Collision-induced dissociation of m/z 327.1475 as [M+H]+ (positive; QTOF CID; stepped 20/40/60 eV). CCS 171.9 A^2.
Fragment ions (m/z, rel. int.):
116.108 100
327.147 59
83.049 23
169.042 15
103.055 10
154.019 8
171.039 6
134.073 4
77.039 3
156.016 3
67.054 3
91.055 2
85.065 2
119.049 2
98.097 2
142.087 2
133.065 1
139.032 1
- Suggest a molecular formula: C16H23ClN2O3
- Putative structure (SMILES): COc1ccc(Cl)cc1CCNC(=O)N(C)CC1CCOC1
